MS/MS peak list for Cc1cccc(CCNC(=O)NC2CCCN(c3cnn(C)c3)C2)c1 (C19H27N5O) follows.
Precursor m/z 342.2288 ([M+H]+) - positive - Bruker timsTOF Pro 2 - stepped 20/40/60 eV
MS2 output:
95.061 4 C5H7N2+
108.056 19 C5H6N3+
110.072 2 C5H8N3+
119.086 4 C9H11+
122.073 3 C6H8N3+
123.083 2
136.087 11 C7H10N3+
164.119 100 C9H14N3+
181.145 29 C9H17N4+
207.125 26 C10H15N4O+
342.230 15 C19H28N5O+
CCS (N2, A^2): 184.2
